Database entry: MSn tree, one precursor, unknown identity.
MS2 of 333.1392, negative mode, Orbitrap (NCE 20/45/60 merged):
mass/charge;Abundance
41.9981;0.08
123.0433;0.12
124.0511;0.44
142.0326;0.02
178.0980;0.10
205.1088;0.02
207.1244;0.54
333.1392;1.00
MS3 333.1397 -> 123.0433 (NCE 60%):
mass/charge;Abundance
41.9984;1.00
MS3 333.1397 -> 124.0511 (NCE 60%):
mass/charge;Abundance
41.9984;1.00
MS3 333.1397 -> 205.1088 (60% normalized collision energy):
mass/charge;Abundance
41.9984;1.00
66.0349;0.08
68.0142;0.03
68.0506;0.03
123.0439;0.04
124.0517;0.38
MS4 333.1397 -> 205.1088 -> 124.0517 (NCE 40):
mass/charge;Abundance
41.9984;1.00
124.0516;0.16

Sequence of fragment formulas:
C16H21N4O2S- -(C11H16NOS)-> C5H5N3O-
C16H21N4O2S- -(C11H15NOS)-> C5H6N3O-
C16H21N4O2S- -(C6H8OS)-> C10H13N4O- -(C5H7N)-> C5H6N3O-
ADDUCT: [M-H]-
FORMULA: C16H22N4O2S
SMILES: O=C(N1CCC(n2nc(C3CC3)[nH]c2=O)CC1)C12CSC(C1)C2
